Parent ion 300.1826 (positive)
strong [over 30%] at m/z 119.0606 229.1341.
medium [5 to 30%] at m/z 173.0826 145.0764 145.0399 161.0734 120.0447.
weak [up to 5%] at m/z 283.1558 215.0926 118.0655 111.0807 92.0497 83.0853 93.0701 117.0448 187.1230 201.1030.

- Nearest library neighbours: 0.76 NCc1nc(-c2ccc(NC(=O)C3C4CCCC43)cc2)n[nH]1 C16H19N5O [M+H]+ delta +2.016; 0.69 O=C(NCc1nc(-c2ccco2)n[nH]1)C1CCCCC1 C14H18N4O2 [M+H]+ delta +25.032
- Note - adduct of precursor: [M+H]+
- Give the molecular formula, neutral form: C16H21N5O
- Main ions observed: 283.1558 C16H19N4O+, 215.0926 C11H11N4O+, 173.0826 C9H9N4+, 120.0447 C7H6NO+, 118.0655 C8H8N+
- Losses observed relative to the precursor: H3N (ammonia) to 283.1558
- What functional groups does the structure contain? amide; primary amine; benzene ring
- Annotation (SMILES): n1[nH]c(CN)nc1-c1ccc(NC(=O)CCC2CCC2)cc1
- Instrument: Bruker timsTOF Pro 2
- Energy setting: 40 eV
- CCS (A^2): 186.2
